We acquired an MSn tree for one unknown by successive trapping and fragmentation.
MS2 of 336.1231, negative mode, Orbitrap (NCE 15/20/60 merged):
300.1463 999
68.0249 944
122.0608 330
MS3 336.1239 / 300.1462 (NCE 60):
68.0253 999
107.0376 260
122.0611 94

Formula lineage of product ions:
C15H19ClN5O2-, minus ClH gives C15H18N5O2-
ADDUCT: [M+Cl]-
FORMULA: C15H19N5O2
SMILES: COc1cccc(NC(=O)N2CCCC2Cn2cncn2)c1
